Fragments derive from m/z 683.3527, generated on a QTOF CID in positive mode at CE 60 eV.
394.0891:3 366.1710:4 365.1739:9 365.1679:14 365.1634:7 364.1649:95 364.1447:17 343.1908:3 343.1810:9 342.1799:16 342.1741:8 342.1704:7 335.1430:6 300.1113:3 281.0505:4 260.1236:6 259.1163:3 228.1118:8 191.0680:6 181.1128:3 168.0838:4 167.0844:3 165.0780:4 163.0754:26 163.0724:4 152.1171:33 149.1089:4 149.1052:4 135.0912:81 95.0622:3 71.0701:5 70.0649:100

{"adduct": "[2M+H]+", "formula": "C19H23N3O3", "fragments": "342.1799 C19H24N3O3+, 163.0754 C10H11O2+, 152.1171 C8H14N3+, 135.0912 C8H11N2+, 95.0622 C5H7N2+, 70.0649 C4H8N+", "smiles": "COc1cccc2c1OCC(C(=O)N1CCCC1c1cnn(C)c1)C2"}
